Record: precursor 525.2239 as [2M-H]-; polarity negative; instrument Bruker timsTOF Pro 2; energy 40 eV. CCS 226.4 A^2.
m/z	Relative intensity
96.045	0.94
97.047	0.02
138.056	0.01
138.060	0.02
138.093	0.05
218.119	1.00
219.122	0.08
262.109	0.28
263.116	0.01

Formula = C14H17NO4
Fragments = 262.109 C14H16NO4-; 218.119 C13H16NO2-; 138.093 C8H12NO-; 96.045 C5H6NO-
Smiles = O=C(CC1CC=CCC1)NCc1ccc(C(=O)O)o1
